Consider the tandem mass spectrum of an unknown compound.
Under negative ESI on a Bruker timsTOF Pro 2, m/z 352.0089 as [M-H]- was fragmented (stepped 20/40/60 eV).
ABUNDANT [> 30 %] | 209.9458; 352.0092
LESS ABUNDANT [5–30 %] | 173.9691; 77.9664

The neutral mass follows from [M-H]- as 352.0089 + 1.0073 = 353.0162 Da.
Accurate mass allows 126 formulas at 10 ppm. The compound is C12H16ClNO5S2 (+0.9 ppm, 5 rings plus double bonds).
Fragment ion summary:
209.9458 C5H5ClNO2S2-, loss of C7H10O3
173.9691 C5H4NO2S2-, loss of C7H11ClO3
77.9664 NO2S-, loss of C12H15ClO3S
Product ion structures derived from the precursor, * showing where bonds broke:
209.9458 *NS(=O)(=O)c1cc(C)c(Cl)s1
173.9691 *NS(=O)(=O)c1cc(C)c(*)s1
77.9664 *NS(*)(=O)=O
Formula C12H16ClNO5S2 - structure C1COCCC1(CNS(=O)(=O)c1cc(C)c(Cl)s1)C(=O)O.
